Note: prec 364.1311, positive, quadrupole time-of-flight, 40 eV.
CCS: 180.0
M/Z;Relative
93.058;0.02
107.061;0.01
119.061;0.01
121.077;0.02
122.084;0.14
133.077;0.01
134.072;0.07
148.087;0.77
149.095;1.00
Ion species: [M+H]+. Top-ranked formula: C15H20F3N3O2S. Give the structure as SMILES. CN1CCN(S(=O)(=O)C2CCC(C(F)(F)F)CC2)c2cnccc21.
